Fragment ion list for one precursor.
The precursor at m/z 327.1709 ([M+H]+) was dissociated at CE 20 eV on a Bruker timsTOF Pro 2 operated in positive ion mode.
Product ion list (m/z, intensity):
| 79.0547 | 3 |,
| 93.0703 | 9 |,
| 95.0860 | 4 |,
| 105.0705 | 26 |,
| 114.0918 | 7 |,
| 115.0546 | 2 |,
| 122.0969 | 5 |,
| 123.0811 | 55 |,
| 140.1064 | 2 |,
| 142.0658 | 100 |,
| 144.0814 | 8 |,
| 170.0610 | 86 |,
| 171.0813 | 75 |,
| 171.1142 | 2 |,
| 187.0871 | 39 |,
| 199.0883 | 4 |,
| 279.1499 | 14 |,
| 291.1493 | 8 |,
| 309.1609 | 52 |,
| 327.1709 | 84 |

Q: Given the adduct [M+H]+, what is the neutral mass? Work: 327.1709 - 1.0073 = 326.1636 Da.
Got 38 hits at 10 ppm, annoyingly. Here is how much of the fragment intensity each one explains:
C10H24FN6O3P +1.4 ppm, 92%
C19H22N2O3 +1.8 ppm, 98%
C9H20F2N8O3 +3.0 ppm, 92%
On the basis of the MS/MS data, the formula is C19H22N2O3 (+1.8 ppm; 10 rings and double bonds).
Reading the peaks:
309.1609 C19H21N2O2+, loss of water (H2O)
187.0871 C11H11N2O+, loss of C8H12O2
171.0813 C12H11O+, loss of C7H12N2O2
170.0610 C11H8NO+, loss of C8H15NO2
142.0658 C10H8N+, loss of C9H15NO3
123.0811 C8H11O+, loss of C11H12N2O2
105.0705 C8H9+, loss of C11H14N2O3
Hence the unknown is N#Cc1cccc(C2(C(=O)NC3CC(O)C34CCOCC4)CC2)c1, corresponding to C19H22N2O3.
